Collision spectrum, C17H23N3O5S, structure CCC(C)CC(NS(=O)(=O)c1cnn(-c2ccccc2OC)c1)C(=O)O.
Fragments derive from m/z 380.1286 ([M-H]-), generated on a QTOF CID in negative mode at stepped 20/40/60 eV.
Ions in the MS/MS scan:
380.1291:999[C17H22N3O5S-] 320.1066:21[C15H18N3O3S-] 284.1410:86 252.0454:163[C10H10N3O3S-] 237.0347:294[C10H9N2O3S-] 223.0188:207 173.0722:829[C10H9N2O-] 158.0488:312 157.0408:86[C9H5N2O-] 146.0611:24 132.0454:40 131.0377:73 118.0309:43 107.0381:338 77.9662:66[NO2S-]
Ion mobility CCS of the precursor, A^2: 188.2
